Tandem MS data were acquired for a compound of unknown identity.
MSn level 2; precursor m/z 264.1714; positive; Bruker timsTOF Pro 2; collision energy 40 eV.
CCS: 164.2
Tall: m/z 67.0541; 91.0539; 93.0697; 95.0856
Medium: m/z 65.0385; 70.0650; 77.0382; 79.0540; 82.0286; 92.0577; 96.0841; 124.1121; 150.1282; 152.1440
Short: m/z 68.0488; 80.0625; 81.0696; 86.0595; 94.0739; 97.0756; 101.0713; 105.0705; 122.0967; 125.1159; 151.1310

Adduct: [M+H]+
Neutral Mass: 263.1634
Precursor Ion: C14H22N3O2+
Fragments: 150.1282 C10H16N+, 124.1121 C8H14N+, 95.0856 C7H11+, 93.0697 C7H9+, 91.0539 C7H7+, 82.0286 C4H4NO+, 77.0382 C6H5+, 67.0541 C5H7+
Formula: C14H21N3O2
Rdbe: 6
Groups: tertiary amine
Smiles: Cc1noc(COC2CN(CC3CC=CCC3)C2)n1
